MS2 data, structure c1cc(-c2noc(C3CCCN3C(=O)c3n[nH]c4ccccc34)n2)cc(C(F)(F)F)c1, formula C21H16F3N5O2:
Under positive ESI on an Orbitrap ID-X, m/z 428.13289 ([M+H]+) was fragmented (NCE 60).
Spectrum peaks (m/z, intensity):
    163.05011: 1000
    145.03940: 935 [C8H5N2O+]
    70.06477: 794 [C4H8N+]
    117.04442: 35 [C7H5N2+]
    90.03343: 29
    89.03822: 20
